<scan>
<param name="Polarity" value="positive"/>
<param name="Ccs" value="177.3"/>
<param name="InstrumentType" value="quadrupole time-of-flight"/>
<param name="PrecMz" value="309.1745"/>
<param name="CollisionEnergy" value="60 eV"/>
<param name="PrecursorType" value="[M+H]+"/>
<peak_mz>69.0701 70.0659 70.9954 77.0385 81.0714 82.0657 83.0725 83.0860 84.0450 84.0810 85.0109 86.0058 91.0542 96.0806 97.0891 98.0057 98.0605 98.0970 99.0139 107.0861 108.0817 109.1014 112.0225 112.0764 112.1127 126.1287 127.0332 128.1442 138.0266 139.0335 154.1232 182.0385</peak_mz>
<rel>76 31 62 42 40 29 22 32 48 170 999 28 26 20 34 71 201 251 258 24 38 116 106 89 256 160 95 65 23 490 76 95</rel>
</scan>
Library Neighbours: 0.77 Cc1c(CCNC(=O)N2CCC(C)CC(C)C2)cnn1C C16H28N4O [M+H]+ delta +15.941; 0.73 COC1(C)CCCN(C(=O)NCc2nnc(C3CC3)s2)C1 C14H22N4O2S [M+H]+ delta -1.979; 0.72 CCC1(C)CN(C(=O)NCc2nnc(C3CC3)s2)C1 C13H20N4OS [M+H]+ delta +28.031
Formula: C15H24N4OS
Fragments: 139.0335 C6H7N2S+, 127.0332 C5H7N2S+, 126.1287 C8H16N+, 112.1127 C7H14N+, 109.1014 C8H13+, 98.0970 C6H12N+, 98.0605 C5H8NO+, 84.0810 C5H10N+
Diagnostic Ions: 84.0810 = tetrahydropyridinium (piperidine type)
Smiles: CC(C)C1CCCCN1C(=O)NCc1nnc(C2CC2)s1
